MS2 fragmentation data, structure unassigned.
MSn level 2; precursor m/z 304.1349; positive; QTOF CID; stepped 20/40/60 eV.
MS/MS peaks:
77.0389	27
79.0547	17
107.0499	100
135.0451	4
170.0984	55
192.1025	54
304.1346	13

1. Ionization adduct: [M+H]+
2. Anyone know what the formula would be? C17H18FNO3
3. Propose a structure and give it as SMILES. CC(CNC(=O)Cc1ccccc1O)Oc1ccccc1F
